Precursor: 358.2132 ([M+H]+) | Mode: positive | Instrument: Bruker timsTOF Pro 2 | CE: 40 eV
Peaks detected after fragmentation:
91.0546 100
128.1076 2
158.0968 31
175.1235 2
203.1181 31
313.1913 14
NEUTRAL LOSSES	CH3NO (formamide (or NH3 + CO)) to 313.1913
FORMULA	C20H27N3O3
SMILES	NC(=O)C1CCC(C(=O)N2CCOCC3(CC3)C2)N1Cc1ccccc1
NAME	(2S,5R)-1-benzyl-5-{5-oxa-8-azaspiro[2.6]nonane-8-carbonyl}pyrrolidine-2-carboxamide
